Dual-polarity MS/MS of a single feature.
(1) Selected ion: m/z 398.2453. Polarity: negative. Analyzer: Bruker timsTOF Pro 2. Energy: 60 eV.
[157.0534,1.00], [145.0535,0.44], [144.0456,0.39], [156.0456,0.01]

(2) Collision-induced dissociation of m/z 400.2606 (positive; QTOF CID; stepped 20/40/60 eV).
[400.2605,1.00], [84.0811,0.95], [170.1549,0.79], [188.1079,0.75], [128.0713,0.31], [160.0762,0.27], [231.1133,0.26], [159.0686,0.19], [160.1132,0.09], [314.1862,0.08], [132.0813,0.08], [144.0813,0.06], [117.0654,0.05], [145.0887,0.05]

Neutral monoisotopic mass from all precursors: 399.2526 from 398.2453 as [M-H]-; 399.2533 from 400.2606 as [M+H]+.
Q: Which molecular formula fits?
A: C23H33N3O3
Q: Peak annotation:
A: from the [M-H]- precursor, 157.0534 C10H7NO-, 145.0535 C9H7NO-, 144.0456 C9H6NO-
Q: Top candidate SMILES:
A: CCOc1cccc2[nH]cc(CCNC(=O)N3CCC(OC4CCCC4)CC3)c12
